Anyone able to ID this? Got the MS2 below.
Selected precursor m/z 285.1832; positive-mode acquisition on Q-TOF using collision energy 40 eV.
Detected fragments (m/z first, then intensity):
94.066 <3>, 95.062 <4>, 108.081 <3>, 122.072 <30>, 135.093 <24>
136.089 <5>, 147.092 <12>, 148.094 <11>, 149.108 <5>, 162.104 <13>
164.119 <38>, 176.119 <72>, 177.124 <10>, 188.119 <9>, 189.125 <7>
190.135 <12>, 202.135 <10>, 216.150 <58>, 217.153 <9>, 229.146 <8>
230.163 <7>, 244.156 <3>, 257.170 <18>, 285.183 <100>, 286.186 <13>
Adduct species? [M+H]+. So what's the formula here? C15H20N6. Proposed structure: Cc1nc2c(c(N3CCCC3c3ncn[nH]3)n1)CCCC2. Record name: 2-methyl-4-[(2S)-2-(1H-1,2,4-triazol-5-yl)pyrrolidin-1-yl]-5,6,7,8-tetrahydroquinazoline.
